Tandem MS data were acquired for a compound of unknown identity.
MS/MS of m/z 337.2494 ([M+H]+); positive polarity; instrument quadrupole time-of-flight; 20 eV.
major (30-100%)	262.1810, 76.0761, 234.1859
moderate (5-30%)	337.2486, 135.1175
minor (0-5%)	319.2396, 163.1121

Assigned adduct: [M+H]+. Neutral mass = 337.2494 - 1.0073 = 336.2421 Da.
Mass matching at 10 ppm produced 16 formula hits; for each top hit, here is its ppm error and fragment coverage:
C12H32N8OS +0.4 ppm, 75%
C19H32N2O3 +2.5 ppm, 100%
C14H33ClN6O +5.0 ppm, 93%
C13H33N6O2P +5.5 ppm, 93%
C12H29FN8O2 +7.1 ppm, 93%
The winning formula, C19H32N2O3, shows a +2.5 ppm deviation and RDBE 5.
Interpretation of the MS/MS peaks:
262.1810 C16H24NO2+, loss of C3H9NO
234.1859 C15H24NO+, loss of C4H9NO2
135.1175 C10H15+, loss of C9H18N2O3
76.0761 C3H10NO+, loss of C16H23NO2
Fragment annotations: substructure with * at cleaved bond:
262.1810 *C(=O)C(NC(=O)C12CC3CC(CC(C3)C1)C2)C(C)C
234.1859 *C(NC(=O)C12CC3CC(CC(C3)C1)C2)C(C)C
135.1175 *C12CC3CC(CC(C3)C1)C2
76.0761 *NCCCO
Best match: CC(C)C(NC(=O)C12CC3CC(CC(C3)C1)C2)C(=O)NCCCO [C19H32N2O3]
